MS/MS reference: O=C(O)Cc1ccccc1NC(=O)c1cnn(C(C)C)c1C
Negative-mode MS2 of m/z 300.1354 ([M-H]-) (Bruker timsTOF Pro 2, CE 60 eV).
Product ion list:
moz <- c(81.0451, 106.0659, 107.0615, 123.0933, 80.0367, 132.0463, 80.0501, 180.0571)
RelativeIntensity <- c(100, 23, 13, 13, 13, 4, 4, 2)
CCS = 178.8
